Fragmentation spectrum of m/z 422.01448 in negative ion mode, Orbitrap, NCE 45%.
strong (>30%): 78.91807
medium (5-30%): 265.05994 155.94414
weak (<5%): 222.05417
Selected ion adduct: [M-H]-
Give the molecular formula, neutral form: C20H14BrN3O3
Key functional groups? amide, phenol, benzene ring, pyridine, aryl bromide
Canonical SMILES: Cc1cc(NC(=O)c2cncc(Br)c2)cc(-c2nc3ccccc3o2)c1O
What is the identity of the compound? N-[3-(1,3-benzoxazol-2-yl)-4-hydroxy-5-methylphenyl]-5-bromonicotinamide
